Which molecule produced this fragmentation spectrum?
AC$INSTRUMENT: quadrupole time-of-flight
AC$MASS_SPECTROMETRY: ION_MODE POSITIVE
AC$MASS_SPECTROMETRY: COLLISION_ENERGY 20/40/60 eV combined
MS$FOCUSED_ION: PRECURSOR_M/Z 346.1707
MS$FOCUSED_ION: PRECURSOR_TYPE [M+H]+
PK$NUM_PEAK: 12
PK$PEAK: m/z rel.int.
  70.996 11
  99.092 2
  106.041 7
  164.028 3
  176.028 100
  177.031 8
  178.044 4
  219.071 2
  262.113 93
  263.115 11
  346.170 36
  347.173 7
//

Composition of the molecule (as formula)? C17H23N5OS. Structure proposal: CC(C)CC(=O)N1CCN(Cc2csc(-c3ncccn3)n2)CC1.
